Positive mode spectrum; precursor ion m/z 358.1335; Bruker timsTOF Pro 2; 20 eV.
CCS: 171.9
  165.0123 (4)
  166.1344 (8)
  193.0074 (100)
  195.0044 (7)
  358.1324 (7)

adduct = [M+H]+
formula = C17H19N5O2S
fragments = 193.0074 C8H5N2O2S+; 166.1344 C9H16N3+; 165.0123 C7H5N2OS+
groups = amide; pyrrolidine; thiophene; pyrazole; pyrimidine
smiles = Cc1n[nH]c(C)c1C1CCCN1C(=O)Cn1cnc2sccc2c1=O
